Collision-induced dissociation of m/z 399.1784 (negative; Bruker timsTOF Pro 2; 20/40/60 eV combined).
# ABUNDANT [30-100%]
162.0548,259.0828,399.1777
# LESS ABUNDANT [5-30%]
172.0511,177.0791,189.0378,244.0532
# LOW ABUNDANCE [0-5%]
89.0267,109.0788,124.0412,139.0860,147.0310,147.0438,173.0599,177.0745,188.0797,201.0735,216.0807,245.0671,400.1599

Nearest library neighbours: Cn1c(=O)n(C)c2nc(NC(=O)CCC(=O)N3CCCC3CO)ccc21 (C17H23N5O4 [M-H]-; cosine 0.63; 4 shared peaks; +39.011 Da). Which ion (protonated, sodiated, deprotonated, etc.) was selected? [M-H]-. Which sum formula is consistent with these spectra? C19H24N6O4. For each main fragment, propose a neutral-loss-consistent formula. 259.0828 C12H11N4O3-; 177.0791 C8H9N4O-; 162.0548 C9H8NO2-. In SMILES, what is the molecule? Cn1c(=O)n(C)c2nc(NC(=O)CCC(=O)N3CCN4C(=O)CCC4C3)ccc21.
